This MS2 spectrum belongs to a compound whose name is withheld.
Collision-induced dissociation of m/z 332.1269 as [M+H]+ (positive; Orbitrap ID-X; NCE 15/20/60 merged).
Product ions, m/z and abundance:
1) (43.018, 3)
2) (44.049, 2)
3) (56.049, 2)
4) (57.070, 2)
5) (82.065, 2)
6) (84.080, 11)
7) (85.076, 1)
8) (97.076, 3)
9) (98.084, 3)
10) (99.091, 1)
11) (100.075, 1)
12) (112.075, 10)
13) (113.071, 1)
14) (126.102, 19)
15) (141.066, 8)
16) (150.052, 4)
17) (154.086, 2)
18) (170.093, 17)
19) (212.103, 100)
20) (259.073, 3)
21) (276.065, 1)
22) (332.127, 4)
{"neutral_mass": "331.1202", "precursor_ion": "C13H22N3O5S+", "fragments": "212.103 C9H14N3O3+; 170.093 C7H12N3O2+; 126.102 C6H12N3+", "diagnostic_ions": "84.080 = tetrahydropyridinium (piperidine type); 57.070 = butyl cation", "formula": "C13H21N3O5S", "rdbe": "5", "groups": "amide; piperidine", "smiles": "CC(C)(C)S(=O)(=O)CC(=O)N1CCCC(c2n[nH]c(=O)o2)C1"}
